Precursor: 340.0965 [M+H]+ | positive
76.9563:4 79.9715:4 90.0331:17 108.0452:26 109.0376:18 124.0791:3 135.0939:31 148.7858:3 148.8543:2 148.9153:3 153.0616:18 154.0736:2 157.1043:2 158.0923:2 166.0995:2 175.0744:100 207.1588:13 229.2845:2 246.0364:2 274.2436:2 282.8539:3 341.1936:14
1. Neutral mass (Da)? 339.0889
2. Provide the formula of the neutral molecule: C14H17N3O5S
3. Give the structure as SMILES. O=c1n(C)cc(NS(=O)(=O)c2ccc(OCC)cc2)c(=O)n1C
4. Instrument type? Bruker timsTOF Pro 2
5. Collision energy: stepped 20/40/60 eV
6. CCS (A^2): 185.4
